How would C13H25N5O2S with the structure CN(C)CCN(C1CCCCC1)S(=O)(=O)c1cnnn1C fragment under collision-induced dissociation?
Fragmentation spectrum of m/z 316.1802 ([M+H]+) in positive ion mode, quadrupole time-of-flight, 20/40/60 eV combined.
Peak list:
316.181:49[C13H26N5O2S+] 217.138:409[C10H21N2OS+] 171.186:999[C10H23N2+] 126.128:192[C8H16N+] 82.040:119[C3H4N3+] 72.081:92[C4H10N+]
